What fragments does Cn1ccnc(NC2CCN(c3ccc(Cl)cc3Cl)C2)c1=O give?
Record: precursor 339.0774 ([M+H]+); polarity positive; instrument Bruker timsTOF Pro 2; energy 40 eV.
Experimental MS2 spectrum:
| m/z | rel. int. |
|---|---|
| 111.056 | 12 |
| 125.059 | 21 |
| 125.071 | 13 |
| 126.066 | 26 |
| 150.067 | 100 |
| 151.019 | 13 |
| 166.098 | 19 |
| 171.972 | 75 |
| 173.988 | 55 |
| 178.042 | 13 |
| 178.098 | 18 |
| 185.987 | 11 |
| 212.003 | 14 |
| 214.019 | 84 |
Collision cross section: 172.8
